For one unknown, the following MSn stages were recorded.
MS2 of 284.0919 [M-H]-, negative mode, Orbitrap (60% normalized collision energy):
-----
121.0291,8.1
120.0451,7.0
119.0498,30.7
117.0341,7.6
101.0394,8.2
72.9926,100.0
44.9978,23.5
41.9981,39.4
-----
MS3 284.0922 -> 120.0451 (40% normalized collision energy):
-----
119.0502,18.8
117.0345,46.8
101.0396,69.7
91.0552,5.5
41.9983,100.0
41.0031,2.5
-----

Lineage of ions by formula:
C16H14NO4- -(C9H8O3)-> C7H6NO-
formula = C16H15NO4
smiles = O=C(NC(c1ccccc1)C(O)C(=O)O)c1ccccc1
name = N-Benzoyl-(2R,3S)-3-phenylisoserine
